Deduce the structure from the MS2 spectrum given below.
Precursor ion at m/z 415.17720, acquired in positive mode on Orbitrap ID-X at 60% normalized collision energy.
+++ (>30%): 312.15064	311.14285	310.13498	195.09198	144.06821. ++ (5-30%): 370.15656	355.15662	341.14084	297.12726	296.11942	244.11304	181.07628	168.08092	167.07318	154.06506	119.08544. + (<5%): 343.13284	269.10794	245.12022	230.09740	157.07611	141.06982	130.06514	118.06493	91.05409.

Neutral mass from [M+H]+: 415.17720 - 1.0073 = 414.1699 Da.
The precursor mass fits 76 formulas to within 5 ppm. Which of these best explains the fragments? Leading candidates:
C11H21F3N10O4 0.0 ppm, 98%
C21H23FN4O4 -1.0 ppm, 99%
C15H24FN8O3P +1.5 ppm, 100%
C24H22N4O3 +1.8 ppm, 100%
C14H23FN10O2S -2.6 ppm, 99%
Equal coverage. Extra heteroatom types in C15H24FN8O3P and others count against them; C24H22N4O3 stands (+1.8 ppm, RDBE 16).
Fragment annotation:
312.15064 C21H18N3+, loss of C3H5NO3
310.13498 C21H16N3+, loss of C3H7NO3
296.11942 C20H14N3+, loss of C4H9NO3
195.09198 C13H11N2+, loss of C11H12N2O3
144.06821 C9H8N2+, loss of C15H15N2O3
Substructures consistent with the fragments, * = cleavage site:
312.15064 *Cc1ccc(-c2ccc(-n3ccnc3)cc2)n1-c1ccc(*)cc1C
310.13498 *Cc1ccc(-c2ccc(-n3ccnc3)cc2)n1-c1ccc(*)cc1C
296.11942 *c1ccc(-n2c(*)ccc2-c2ccc(-n3ccnc3)cc2)c(C)c1
144.06821 *c1ccc(-n2ccnc2)cc1
Result: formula C24H22N4O3, SMILES Cc1cc(C(N)=O)ccc1-n1c(CCC(=O)O)ccc1-c1ccc(-n2ccnc2)cc1
